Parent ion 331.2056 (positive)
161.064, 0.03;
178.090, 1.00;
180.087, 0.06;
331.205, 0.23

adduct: [M+H]+
candidate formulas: C24H26O (-0.1 ppm), C16H30N2O3S (+1.8 ppm), C14H27FN6S (-5.7 ppm), C18H31ClO3 (+6.5 ppm), C14H29F3N2OS (+9.2 ppm); 23 CHNOPSFCl formulas within 10 ppm
formula: C16H30N2O3S
fragments: 178.090 C7H16NO2S+
smiles: CC1CCC(NC(=O)NC2CCC(S(C)(=O)=O)CC2)CC1C
instrument: Bruker timsTOF Pro 2
collision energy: 20 eV
ccs: 183.7
